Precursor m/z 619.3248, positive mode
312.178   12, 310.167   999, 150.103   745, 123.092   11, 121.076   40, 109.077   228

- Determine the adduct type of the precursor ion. [2M+H]+
- From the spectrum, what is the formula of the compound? C17H19N5O
- Functional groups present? tertiary amine, benzene ring, imidazole
- Top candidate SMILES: c1nc2c(n1C)CCN(Cc1nnc(-c3ccc(C)cc3)o1)C2
- MS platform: Bruker timsTOF Pro 2
- Collision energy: stepped 20/40/60 eV
- CCS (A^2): 239.3
